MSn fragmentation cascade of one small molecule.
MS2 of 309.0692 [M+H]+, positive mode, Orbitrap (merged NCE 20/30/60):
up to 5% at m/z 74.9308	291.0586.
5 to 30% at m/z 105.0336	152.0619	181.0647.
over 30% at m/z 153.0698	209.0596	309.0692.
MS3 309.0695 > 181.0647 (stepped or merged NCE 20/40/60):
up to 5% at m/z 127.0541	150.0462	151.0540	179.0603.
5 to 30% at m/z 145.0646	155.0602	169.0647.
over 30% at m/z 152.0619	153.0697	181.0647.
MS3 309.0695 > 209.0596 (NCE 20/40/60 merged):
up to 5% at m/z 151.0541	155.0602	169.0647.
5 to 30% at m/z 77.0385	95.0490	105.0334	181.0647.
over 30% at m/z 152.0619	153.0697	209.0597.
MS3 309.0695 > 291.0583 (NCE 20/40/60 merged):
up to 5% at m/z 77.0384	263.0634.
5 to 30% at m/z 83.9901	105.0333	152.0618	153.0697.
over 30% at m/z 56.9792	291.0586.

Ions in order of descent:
C17H13N2O2S+ -(C4H4N2OS)-> C13H9O+
C17H13N2O2S+ -(C3H4N2S)-> C14H9O2+
C17H13N2O2S+ -(H2O)-> C17H11N2OS+
Formula	C17H12N2O2S
Smiles	O=C(Nc1nccs1)c1ccc(C(=O)c2ccccc2)cc1
